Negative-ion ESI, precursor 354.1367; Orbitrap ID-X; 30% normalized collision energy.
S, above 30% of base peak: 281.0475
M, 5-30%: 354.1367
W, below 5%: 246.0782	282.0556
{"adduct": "[M-H]-", "formula": "C20H22ClN3O", "class": "Aminoquinolines and derivatives", "smiles": "CCN(CC)Cc1cc(Nc2ccnc3cc(Cl)ccc23)ccc1O", "name": "amodiaquine"}
